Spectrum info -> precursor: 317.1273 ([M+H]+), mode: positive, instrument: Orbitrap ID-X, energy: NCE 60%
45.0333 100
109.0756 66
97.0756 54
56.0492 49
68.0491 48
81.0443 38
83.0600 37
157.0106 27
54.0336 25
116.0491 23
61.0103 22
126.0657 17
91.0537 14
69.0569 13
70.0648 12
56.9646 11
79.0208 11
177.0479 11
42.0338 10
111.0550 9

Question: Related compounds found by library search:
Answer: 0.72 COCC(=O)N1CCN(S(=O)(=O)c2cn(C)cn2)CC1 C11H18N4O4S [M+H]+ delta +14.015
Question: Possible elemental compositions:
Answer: C15H17ClN6 (-0.9 ppm), C12H20N4O4S (-1.6 ppm), C9H18F2N4O6 (+1.8 ppm), C10H14F2N8O2 (-2.4 ppm); 27 CHNOPSFCl formulas within 5 ppm
Question: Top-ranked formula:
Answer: C12H20N4O4S
Question: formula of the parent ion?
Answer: C12H21N4O4S+
Question: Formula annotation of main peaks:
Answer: 109.0756 C6H9N2+; 97.0756 C5H9N2+; 83.0600 C4H7N2+; 81.0443 C4H5N2+; 68.0491 C4H6N+; 56.0492 C3H6N+; 54.0336 C3H4N+; 45.0333 C2H5O+
Question: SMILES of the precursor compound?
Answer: COCC(=O)N1CCN(S(=O)(=O)c2c(C)cnn2C)CC1
